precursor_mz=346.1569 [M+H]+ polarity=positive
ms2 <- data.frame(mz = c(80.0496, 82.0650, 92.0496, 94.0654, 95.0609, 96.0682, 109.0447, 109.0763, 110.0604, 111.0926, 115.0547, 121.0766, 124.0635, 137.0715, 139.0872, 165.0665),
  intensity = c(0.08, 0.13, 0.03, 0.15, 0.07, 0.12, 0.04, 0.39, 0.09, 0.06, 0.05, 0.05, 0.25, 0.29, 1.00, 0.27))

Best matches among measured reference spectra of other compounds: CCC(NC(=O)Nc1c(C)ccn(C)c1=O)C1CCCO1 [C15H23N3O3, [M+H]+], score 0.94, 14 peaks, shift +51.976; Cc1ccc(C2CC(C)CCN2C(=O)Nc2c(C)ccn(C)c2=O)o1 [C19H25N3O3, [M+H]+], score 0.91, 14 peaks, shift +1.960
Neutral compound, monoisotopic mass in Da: 345.1489
Which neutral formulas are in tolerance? C18H20FN3O3 (+2.2 ppm), C26H19N (-6.2 ppm), C18H23ClF3N (+7.3 ppm), C11H25F2N5OS2 (+8.0 ppm), C17H28ClNO2S (-9.6 ppm); 59 CHNOPSFCl formulas within 10 ppm
Molecular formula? C18H20FN3O3
Give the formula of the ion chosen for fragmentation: C18H21FN3O3+
What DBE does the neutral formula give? 10
SMILES: Cc1ccn(C)c(=O)c1NC(=O)NCc1cccc(OC2CC2)c1F
Which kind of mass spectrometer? Bruker timsTOF Pro 2
CE: 60 eV
CCS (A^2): 182.2
